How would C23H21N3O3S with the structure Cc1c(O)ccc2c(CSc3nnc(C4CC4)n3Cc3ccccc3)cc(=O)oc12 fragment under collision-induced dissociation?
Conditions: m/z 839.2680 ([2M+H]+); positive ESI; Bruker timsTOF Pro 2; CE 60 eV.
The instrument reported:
91.0548:100[C7H7+] 142.0445:12[C5H8N3S+] 279.1016:12
